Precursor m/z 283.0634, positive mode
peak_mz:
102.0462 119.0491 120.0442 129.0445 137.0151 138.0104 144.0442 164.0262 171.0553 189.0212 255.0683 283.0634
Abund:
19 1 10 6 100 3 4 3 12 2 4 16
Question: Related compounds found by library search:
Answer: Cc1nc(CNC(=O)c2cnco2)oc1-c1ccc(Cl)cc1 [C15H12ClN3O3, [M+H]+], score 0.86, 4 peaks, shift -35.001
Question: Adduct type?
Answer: [M+H]+
Question: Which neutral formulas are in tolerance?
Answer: C13H14O5S (-0.3 ppm), C7H13F3O8 (-0.5 ppm), C16H11ClN2O (+0.5 ppm), C8H15ClN4O3S (+2.8 ppm), C12H12FN2O3P (-3.0 ppm); 22 CHNOPSFCl formulas within 5 ppm
Question: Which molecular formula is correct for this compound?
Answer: C16H11ClN2O
Question: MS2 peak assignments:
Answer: 255.0683 C15H12ClN2+; 171.0553 C10H7N2O+
Question: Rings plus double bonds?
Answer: 12
Question: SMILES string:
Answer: Oc1ccc(-c2nccc(-c3ccc(Cl)cc3)n2)cc1
Question: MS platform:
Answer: Orbitrap ID-X
Question: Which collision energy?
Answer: NCE 60%
